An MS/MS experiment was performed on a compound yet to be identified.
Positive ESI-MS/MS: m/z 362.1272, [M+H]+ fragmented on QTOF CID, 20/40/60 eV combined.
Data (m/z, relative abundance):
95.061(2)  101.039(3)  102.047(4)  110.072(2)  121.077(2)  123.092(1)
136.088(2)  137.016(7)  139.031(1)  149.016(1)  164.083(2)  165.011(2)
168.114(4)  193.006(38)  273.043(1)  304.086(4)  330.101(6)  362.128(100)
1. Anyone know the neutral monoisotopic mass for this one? 361.1193
2. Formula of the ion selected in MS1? C18H21ClN3O3+
3. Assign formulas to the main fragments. 330.101 C17H17ClN3O2+; 193.006 C10H6ClO2+; 168.114 C8H14N3O+; 137.016 C8H6Cl+; 102.047 C8H6+
4. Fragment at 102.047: C8H6+
5. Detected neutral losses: CH4O (methanol) to 330.101
6. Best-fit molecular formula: C18H20ClN3O3
7. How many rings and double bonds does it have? 10
8. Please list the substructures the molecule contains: amide, methoxy, benzene ring, furan, pyrazole, aryl chloride
9. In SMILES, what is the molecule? COCCn1nc(C)c(NC(=O)c2oc3c(Cl)cccc3c2C)c1C
